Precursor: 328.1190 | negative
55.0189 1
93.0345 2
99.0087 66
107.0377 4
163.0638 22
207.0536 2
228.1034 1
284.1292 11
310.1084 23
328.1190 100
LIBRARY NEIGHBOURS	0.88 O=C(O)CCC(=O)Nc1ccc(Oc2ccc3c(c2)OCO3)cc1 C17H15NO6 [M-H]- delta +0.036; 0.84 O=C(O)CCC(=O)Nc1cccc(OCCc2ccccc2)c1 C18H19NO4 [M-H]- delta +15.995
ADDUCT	[M-H]-
NEUTRAL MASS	329.1263
FORMULA	C18H19NO5
FRAGMENTS	310.1084 C18H16NO4-, 163.0638 C9H9NO2-, 99.0087 C4H3O3-
SMILES	O=C(O)CCC(=O)Nc1ccc(OCCOc2ccccc2)cc1
NAME	4-oxo-4-[4-(2-phenoxyethoxy)anilino]butanoic acid
INSTRUMENT	Orbitrap ID-X
COLLISION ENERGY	NCE 20%
